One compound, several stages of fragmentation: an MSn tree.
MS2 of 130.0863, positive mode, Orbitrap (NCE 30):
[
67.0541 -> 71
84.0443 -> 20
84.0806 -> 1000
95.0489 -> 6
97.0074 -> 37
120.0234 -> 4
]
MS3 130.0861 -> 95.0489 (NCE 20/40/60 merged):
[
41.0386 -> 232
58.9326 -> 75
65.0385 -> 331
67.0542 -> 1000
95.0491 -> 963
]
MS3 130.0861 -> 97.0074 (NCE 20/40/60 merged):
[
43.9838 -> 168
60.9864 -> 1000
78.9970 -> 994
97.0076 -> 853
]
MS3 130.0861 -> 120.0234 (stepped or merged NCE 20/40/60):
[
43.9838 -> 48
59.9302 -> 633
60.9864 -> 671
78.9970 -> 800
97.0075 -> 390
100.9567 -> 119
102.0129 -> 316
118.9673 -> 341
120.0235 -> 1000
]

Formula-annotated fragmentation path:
C6H12NO2+ -(H5NO)-> C6H7O+
{"adduct": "[M+H]+", "formula": "C6H11NO2", "class": "Amino acids, peptides, and analogues", "smiles": "NC1(C(=O)O)CCCC1", "name": "cycloleucine"}
